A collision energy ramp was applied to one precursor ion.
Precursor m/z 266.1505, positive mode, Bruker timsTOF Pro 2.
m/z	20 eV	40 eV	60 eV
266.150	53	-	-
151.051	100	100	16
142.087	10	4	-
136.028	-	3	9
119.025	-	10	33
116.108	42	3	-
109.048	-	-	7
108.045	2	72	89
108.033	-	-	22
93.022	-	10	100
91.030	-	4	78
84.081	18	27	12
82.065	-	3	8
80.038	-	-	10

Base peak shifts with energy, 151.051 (C7H7N2O2+) first, then 93.022 (C5H3NO+) at the top of the ramp.
{"adduct": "[M+H]+", "fragments": "151.051 C7H7N2O2+, 119.025 C6H3N2O+, 116.108 C6H14NO+, 108.045 C6H6NO+, 108.033 C5H4N2O+, 93.022 C5H3NO+, 91.030 C5H3N2+, 84.081 C5H10N+", "formula": "C13H19N3O3", "smiles": "COc1cccc(NC(=O)N2CCC(OC)CC2)n1", "name": "4-methoxy-N-(6-methoxypyridin-2-yl)piperidine-1-carboxamide"}
